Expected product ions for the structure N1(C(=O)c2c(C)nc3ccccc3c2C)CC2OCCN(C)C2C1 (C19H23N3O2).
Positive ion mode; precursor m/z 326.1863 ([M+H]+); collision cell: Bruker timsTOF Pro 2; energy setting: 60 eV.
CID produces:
30-100%	128.0625 129.0701 156.0813 [C11H10N+] 184.0762 [C12H10NO+]
5-30%	115.0544 127.0548 [C10H7+] 154.0651 [C11H8N+] 155.0729 [C11H9N+]
CCS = 177.6
